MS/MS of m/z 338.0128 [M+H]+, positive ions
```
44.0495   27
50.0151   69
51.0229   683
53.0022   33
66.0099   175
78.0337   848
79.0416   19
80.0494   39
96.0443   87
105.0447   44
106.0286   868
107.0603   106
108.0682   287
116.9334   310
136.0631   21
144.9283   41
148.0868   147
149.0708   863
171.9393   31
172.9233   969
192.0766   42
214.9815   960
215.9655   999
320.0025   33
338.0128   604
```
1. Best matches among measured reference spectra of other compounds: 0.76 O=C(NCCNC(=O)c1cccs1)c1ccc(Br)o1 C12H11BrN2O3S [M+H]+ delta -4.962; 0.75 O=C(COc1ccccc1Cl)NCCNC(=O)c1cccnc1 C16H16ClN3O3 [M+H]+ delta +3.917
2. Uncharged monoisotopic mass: 337.0062
3. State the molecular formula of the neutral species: C13H12BrN3O3
4. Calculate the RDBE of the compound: 9
5. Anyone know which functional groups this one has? amide; pyridine; furan; aryl bromide
6. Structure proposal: n1cccc(C(=O)NCCNC(=O)c2ccc(Br)o2)c1
7. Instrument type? Orbitrap ID-X, MSn scans merged into one pseudo-MS2
8. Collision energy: merged NCE 20/30/40/60
